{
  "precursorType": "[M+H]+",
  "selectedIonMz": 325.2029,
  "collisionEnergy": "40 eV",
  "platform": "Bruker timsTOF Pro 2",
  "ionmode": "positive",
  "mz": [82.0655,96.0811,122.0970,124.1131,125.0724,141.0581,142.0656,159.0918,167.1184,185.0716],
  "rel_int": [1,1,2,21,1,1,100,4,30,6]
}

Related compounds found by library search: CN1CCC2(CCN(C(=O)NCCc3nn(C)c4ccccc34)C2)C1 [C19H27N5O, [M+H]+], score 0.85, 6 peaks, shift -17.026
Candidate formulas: C19H24N4O (+1.9 ppm), C19H32S2 (+3.3 ppm), C15H32O5S (-4.4 ppm), C16H30F2O2S (+6.7 ppm), C12H29N4O4P (+9.2 ppm); 24 CHNOPSFCl formulas within 10 ppm
Composition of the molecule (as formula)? C19H24N4O
Molecular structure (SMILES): O=C(NCc1cccc2cccnc12)NC1CCN(C2CC2)CC1
